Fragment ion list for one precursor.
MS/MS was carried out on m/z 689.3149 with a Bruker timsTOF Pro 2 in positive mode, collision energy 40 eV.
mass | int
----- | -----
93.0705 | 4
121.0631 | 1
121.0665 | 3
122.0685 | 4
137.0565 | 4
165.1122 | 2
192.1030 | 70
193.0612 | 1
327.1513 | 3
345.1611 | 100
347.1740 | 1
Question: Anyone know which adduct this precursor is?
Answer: [2M+H]+
Question: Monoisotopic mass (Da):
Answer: 344.1536
Question: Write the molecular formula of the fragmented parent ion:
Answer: C38H43F2N4O6+
Question: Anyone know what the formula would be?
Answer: C19H21FN2O3
Question: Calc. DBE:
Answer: 10
Question: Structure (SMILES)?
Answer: CCNC(=O)COc1cccc(CNC(=O)c2cc(C)ccc2F)c1
